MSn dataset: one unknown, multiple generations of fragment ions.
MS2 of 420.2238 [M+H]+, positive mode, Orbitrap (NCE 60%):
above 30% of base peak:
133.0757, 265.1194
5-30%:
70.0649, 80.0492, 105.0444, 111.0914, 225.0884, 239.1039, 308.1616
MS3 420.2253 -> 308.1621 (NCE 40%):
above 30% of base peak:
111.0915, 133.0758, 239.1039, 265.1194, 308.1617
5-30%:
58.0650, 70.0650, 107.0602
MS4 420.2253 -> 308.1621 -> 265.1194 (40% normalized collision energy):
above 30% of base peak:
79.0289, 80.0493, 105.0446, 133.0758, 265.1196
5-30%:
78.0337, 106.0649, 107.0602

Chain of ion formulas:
C21H26N9O+ -(C5H8N2O)-> C16H18N7+ -(C2H5N)-> C14H13N6+
formula	C21H25N9O
smiles	n1c(N2CCCN(Cc3nc(C(C)C)no3)CC2)ccc2nnc(-c3cccnc3)n12
